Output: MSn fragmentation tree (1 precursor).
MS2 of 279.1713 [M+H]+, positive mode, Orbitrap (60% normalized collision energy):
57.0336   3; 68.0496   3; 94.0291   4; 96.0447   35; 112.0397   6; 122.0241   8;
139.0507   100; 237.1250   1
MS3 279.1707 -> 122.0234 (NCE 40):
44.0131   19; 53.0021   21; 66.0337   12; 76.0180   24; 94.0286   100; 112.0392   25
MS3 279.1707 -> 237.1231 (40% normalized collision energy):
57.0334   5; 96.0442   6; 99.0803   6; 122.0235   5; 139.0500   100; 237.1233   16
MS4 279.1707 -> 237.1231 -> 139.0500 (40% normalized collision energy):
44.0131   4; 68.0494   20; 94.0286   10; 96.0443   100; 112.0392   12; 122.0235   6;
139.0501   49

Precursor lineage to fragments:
C15H23N2O3+ -(C9H19NO)-> C6H4NO2+
C15H23N2O3+ -(C3H6)-> C12H17N2O3+ -(C6H10O)-> C6H7N2O2+
formula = C15H22N2O3
smiles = CC(C)Oc1cncc(C(=O)NC2(C)CCCOC2)c1
